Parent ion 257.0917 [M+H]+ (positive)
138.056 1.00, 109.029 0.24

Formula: C14H12N2O3
Fragments: 138.056 C7H8NO2+; 109.029 C6H5O2+
Rdbe: 10
Smiles: CNC(=O)c1occc1COc1cccc(C#N)c1
Instrument: Bruker timsTOF Pro 2
Collision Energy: 20 eV
Ccs: 160.7
